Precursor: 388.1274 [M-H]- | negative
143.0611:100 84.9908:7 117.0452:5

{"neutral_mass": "389.1351", "candidate_formulas": "C20H18F3N3O2 (-1.1 ppm), C17H19F4N3O3 (-4.1 ppm), C13H25ClFN3O7 (-4.7 ppm), C17H20ClN7O2 (-5.2 ppm), C11H28N5O4PS2 (+6.8 ppm); 115 CHNOPSFCl formulas within 10 ppm", "formula": "C20H18F3N3O2", "fragments": "143.0611 C9H7N2-, 117.0452 C7H5N2-, 84.9908 CF3O-", "groups": "amide; benzene ring; pyridine; piperidine; trifluoromethyl", "smiles": "O=C(c1ccccc1OC(F)(F)F)N1CCC(c2c[nH]c3ncccc23)CC1", "name": "4-{1H-pyrrolo[2,3-b]pyridin-3-yl}-1-[2-(trifluoromethoxy)benzoyl]piperidine", "instrument": "Bruker timsTOF Pro 2", "collision_energy": "60 eV", "ccs": "194.0"}
